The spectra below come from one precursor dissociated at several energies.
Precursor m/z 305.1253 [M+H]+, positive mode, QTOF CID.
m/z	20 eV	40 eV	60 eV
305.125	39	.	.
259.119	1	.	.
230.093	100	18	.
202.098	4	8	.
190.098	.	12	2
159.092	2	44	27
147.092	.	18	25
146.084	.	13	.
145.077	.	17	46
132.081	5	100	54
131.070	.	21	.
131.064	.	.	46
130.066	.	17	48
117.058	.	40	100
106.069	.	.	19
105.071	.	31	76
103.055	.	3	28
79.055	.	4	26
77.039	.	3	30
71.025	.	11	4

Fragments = 230.093 C12H12N3O2+; 190.098 C10H12N3O+; 105.071 C8H9+; 103.055 C8H7+; 77.039 C6H5+
Formula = C14H16N4O4
Smiles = Cc1ccc(C)c(-n2cnc(=O)n2CC(=O)NCC(=O)O)c1
